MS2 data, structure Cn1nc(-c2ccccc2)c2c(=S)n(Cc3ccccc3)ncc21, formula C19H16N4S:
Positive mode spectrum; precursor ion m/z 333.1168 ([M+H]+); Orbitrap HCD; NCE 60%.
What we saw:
mass;height
44.979;0.39
65.038;0.03
91.054;1.00
123.026;0.21
241.054;0.06
